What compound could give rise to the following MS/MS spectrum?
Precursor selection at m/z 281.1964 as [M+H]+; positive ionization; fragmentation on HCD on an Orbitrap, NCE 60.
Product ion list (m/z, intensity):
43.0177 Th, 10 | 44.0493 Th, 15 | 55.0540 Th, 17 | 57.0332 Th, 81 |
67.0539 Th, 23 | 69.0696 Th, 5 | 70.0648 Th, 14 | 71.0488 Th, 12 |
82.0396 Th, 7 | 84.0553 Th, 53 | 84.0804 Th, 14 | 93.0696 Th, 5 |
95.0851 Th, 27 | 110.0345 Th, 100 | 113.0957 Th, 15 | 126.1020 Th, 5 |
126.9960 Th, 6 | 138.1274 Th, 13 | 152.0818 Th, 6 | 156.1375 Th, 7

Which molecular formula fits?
C14H24N4O2
In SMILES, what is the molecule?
CC(NC(=O)Nc1ccn(C(C)C)n1)C1CCCCO1
